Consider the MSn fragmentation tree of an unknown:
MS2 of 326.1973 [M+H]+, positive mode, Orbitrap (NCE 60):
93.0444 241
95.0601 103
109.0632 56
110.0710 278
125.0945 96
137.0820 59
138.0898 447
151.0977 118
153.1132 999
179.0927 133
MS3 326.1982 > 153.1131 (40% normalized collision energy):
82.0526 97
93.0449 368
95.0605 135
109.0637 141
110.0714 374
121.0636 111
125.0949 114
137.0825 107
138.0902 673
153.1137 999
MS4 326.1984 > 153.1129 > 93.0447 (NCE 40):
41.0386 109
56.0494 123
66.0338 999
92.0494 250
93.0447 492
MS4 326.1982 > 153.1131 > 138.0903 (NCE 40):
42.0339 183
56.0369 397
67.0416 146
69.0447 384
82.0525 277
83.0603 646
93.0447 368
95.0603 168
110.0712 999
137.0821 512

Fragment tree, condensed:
C18H24N5O+ -(C11H11NO)-> C7H13N4+ -(C2H8N2)-> C5H5N2+
C18H24N5O+ -(C11H11NO)-> C7H13N4+ -(CH3)-> C6H10N4+
Molecular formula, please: C18H23N5O. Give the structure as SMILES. Cc1cc(NC(=O)NC2Cc3ccccc3C2C)c(N(C)C)nn1.
